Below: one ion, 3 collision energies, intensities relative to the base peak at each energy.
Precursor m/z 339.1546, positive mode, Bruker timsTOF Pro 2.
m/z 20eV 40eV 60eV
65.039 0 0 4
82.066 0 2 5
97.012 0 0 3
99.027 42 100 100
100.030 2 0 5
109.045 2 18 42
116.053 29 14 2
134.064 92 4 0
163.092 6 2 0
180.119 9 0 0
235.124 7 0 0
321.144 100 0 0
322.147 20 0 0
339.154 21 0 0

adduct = [M+H]+
fragments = 321.144 C17H22FN2OS+; 134.064 C5H12NOS+; 116.053 C5H10NS+; 109.045 C7H6F+
formula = C17H23FN2O2S
smiles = O=C(NCC1(O)CCSC1)NCC1(c2ccc(F)cc2)CCC1
